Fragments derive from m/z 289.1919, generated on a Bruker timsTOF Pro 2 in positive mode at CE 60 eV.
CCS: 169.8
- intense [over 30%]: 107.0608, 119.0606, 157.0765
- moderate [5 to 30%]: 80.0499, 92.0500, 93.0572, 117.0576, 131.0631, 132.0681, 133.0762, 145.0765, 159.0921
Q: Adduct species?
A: [M+H]+
Q: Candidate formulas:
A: C15H29O3P (-2.8 ppm), C17H24N2O2 (+2.9 ppm), C10H21FN8O (+8.3 ppm); 11 CHNOPSFCl formulas within 10 ppm
Q: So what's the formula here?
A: C17H24N2O2
Q: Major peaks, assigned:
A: 159.0921 C10H11N2+, 157.0765 C10H9N2+, 145.0765 C9H9N2+, 133.0762 C8H9N2+, 132.0681 C8H8N2+, 119.0606 C7H7N2+, 107.0608 C6H7N2+, 80.0499 C5H6N+
Q: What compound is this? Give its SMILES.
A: CC1CN(c2ccccc2NC(=O)C2CCC2)CC(C)O1
